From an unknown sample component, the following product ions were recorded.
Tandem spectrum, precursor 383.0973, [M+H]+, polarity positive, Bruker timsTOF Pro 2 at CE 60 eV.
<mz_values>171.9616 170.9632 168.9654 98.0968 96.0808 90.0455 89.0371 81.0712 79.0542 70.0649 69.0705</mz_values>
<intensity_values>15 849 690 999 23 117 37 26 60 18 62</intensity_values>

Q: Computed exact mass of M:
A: 382.0892
Q: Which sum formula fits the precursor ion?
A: C17H24BrN2O3+
Q: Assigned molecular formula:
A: C17H23BrN2O3
Q: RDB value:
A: 7
Q: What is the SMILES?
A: CN(CC(=O)O)C1CCCN(C(=O)Cc2ccccc2Br)CC1
